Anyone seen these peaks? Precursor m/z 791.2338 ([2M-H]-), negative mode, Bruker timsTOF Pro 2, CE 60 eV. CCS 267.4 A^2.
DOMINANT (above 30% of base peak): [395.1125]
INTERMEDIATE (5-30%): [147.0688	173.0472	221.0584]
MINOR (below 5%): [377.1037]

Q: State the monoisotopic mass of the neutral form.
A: 396.1198
Q: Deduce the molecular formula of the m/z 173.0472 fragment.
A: C8H5N4O-
Q: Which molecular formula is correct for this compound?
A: C21H15F3N4O
Q: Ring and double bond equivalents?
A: 15
Q: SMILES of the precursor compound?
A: Cc1nc2ccc(NC(=O)c3ccccc3-c3ccc(C(F)(F)F)cc3)cn2n1
